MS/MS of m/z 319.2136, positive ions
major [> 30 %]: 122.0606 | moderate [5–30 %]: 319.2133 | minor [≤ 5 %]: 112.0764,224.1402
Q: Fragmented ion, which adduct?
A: [M+H]+
Q: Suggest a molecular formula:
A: C17H26N4O2
Q: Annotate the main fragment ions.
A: 122.0606 C7H8NO+
Q: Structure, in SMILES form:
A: Cc1ccc(C(=O)N2CCN(C(=O)N3CCCCC3)CC2)n1C
Q: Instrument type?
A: Bruker timsTOF Pro 2
Q: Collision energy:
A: 20 eV
Q: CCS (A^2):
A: 173.9
